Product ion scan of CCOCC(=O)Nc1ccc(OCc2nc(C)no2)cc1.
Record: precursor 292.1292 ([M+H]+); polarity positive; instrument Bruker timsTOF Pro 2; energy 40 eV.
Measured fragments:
98.048|29 C4H6N2O+
107.050|100 C7H7O+
109.052|64 C6H7NO+
120.045|52 C7H6NO+
121.052|63 C7H7NO+
122.060|48 C7H8NO+
148.040|29 C8H6NO2+
CCS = 173.6
